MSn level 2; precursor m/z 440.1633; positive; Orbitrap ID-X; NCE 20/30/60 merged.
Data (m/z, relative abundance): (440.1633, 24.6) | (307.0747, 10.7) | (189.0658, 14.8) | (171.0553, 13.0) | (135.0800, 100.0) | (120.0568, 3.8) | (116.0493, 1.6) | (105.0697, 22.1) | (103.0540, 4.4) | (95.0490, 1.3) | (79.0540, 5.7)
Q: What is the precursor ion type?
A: [M+H]+
Q: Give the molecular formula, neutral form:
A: C23H25N3O4S
Q: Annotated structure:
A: COc1ccc(CCNC(=O)c2cc(-c3ccccc3)n(C3CCS(=O)(=O)C3)n2)cc1
